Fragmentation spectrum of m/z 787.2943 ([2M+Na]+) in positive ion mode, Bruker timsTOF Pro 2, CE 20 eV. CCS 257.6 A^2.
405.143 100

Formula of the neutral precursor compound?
C21H22N2O5
